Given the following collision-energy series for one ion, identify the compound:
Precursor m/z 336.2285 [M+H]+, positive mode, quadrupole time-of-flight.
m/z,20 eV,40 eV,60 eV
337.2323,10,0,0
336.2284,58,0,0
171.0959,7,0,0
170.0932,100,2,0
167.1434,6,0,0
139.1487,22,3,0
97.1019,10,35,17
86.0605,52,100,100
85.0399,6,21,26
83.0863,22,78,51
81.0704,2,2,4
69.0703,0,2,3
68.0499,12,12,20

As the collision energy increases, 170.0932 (C7H12N3O2+) gives way to 86.0605 (C4H8NO+) as the dominant ion.
Fragment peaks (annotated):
170.0932 C7H12N3O2+; 139.1487 C10H19+; 97.1019 C7H13+; 86.0605 C4H8NO+; 85.0399 C3H5N2O+; 83.0863 C6H11+; 68.0499 C4H6N+
Molecular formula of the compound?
C18H29N3O3
Assigned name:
(3R,5R)-1-(4-butylcyclohexanecarbonyl)-5-(5-methyl-1,3,4-oxadiazol-2-yl)pyrrolidin-3-ol
What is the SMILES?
c1(C2CC(O)CN2C(=O)C2CCC(CCCC)CC2)nnc(C)o1
